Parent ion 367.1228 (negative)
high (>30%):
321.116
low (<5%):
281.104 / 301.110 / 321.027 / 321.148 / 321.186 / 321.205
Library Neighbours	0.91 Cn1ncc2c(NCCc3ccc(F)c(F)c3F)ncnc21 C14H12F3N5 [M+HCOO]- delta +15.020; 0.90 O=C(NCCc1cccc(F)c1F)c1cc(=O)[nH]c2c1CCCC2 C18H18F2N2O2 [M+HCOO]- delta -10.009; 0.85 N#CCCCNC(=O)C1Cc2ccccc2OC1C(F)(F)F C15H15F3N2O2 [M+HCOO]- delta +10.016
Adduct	[M+HCOO]-
Neutral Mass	322.1241
Formula	C15H16F2N4O2
Precursor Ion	C16H17F2N4O4-
Neutral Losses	CH2O2 (formic acid from the adduct) to 321.116
Groups	amide; benzene ring; pyrazole
Smiles	CC(=O)Nc1cc(C(=O)Nc2cnn(C)c2C(F)F)ccc1C
Instrument	Orbitrap ID-X
Collision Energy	NCE 15
